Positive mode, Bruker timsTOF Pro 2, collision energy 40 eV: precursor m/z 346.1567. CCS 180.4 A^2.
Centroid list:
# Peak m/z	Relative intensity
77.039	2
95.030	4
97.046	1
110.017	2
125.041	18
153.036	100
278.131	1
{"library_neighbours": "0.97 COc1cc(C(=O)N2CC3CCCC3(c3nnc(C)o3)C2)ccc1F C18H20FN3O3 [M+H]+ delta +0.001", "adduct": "[M+H]+", "formula": "C18H20FN3O3", "fragments": "153.036 C8H6FO2+, 125.041 C7H6FO+, 95.030 C6H4F+", "rdbe": "10", "smiles": "COc1cc(C(=O)N2CCCC(c3noc(C4CC4)n3)C2)ccc1F"}
